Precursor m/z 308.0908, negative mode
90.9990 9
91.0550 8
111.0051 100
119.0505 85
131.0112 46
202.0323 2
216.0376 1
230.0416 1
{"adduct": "[M-H]-", "candidate_formulas": "C7H16F4N5O2P (+1.0 ppm), C16H14F3NO2 (+1.3 ppm), C19H13F2NO (+5.0 ppm), C13H18F3NO2S (-9.6 ppm), C6H18ClF2N7OS (+9.9 ppm); 50 CHNOPSFCl formulas within 10 ppm", "formula": "C16H14F3NO2", "precursor_ion": "C16H13F3NO2-", "fragments": "131.0112 C6H2F3-, 119.0505 C8H7O-, 111.0051 C6HF2-, 91.0550 C7H7-, 90.9990 C6F-", "smiles": "CC(c1cccc(O)c1)N(C)C(=O)c1ccc(F)c(F)c1F", "instrument": "Bruker timsTOF Pro 2", "collision_energy": "60 eV", "ccs": "169.8"}
